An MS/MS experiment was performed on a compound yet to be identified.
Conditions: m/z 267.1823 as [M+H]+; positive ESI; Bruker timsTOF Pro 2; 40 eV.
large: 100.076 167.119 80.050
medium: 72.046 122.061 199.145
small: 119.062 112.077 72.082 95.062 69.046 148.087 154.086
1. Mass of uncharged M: 266.1743
2. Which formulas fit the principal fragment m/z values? 199.145 C10H19N2O2+; 167.119 C9H15N2O+; 122.061 C7H8NO+; 100.076 C5H10NO+; 80.050 C5H6N+; 72.046 C3H6NO+
3. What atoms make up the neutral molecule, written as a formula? C13H22N4O2
4. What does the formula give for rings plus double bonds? 5
5. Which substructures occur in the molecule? amide; methoxy; tertiary amine; pyrrolidine; imidazole
6. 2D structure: COC1CC(c2ncc[nH]2)N(CCC(=O)N(C)C)C1
